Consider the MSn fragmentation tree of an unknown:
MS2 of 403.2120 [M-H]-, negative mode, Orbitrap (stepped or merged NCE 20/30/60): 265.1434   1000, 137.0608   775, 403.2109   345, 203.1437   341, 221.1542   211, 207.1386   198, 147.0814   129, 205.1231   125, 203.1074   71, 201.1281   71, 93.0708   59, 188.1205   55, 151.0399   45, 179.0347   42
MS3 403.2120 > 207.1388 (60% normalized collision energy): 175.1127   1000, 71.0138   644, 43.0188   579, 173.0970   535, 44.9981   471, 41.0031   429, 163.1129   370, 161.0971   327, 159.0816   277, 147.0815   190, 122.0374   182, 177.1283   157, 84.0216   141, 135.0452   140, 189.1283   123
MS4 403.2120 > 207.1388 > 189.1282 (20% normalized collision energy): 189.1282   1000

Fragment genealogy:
C23H31O6- -(C10H12O4)-> C13H19O2- -(H2O)-> C13H17O-
Formula: C23H32O6
Class: Lipids and lipid-like molecules > Fatty Acyls > Fatty acid esters
Np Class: Terpenoids / Sesquiterpenoids / Drimane sesquiterpenoids
Smiles: C1(C)(C)CCCC2(C)C1C(OC(=O)C=CC=CC=CC)C=C(CO)C2(O)C(=O)O
Name: Ustusoic acid A
